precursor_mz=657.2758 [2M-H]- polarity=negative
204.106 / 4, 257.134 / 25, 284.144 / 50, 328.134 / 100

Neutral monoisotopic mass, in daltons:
329.1409
Formula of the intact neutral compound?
C14H23N3O4S
What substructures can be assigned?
carboxylic acid, sulfonamide, piperidine, pyrazole
Best-matching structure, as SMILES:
CC1(C)CCC(C)(C)N(S(=O)(=O)c2cnn(CC(=O)O)c2)C1
Instrument:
Bruker timsTOF Pro 2
CE:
40 eV
CCS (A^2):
245.7
